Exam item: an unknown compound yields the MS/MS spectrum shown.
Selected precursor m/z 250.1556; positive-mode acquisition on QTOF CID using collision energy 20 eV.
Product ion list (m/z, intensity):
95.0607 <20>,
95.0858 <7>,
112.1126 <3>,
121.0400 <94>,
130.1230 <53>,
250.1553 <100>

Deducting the [M+H]+ adduct from the precursor gives 250.1556 - 1.0073 = 249.1483 Da.
Mass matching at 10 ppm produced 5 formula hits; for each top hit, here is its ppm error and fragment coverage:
C10H20FN3O3 -2.2 ppm, 36%
C13H19N3O2 +2.4 ppm, 100%
C11H24NO3P -4.2 ppm, 36%
C8H20ClN7 +5.8 ppm, 59%
Of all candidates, C13H19N3O2 explains the product ions best (+2.4 ppm, RDBE 6).
Fragment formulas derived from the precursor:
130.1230 C7H16NO+, loss of C6H4N2O
121.0400 C6H5N2O+, loss of C7H15NO
95.0858 C7H11+, loss of C6H9N3O2
95.0607 C5H7N2+, loss of C8H13NO2
What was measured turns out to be CC1(CO)CCCC1NC(=O)Nc1cccnc1, i.e. C13H19N3O2.
